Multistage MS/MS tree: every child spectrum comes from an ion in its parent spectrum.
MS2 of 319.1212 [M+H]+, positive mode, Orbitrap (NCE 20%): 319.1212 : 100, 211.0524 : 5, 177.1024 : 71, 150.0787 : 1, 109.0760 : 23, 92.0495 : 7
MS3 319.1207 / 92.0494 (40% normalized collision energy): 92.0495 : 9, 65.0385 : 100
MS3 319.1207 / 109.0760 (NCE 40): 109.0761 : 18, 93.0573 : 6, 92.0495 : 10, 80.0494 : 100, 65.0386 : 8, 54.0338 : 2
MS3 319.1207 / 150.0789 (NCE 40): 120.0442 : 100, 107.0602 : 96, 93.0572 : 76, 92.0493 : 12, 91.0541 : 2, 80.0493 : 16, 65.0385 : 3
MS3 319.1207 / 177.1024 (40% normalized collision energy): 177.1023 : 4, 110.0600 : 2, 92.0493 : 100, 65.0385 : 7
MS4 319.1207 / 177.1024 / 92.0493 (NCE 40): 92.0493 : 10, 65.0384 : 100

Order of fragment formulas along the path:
C17H20ClN2O2+, minus C11H14ClNO2 gives C6H6N+
C17H20ClN2O2+, minus C11H11ClO2 gives C6H9N2+
C17H20ClN2O2+, minus C9H10ClO gives C8H10N2O+
C17H20ClN2O2+, minus C7H7ClO gives C10H13N2O+, minus C4H7NO gives C6H6N+
Neutral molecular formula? C17H19ClN2O2. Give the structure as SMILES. Clc1ccc(OCCCC(=O)NCc2cccnc2)c(C)c1.
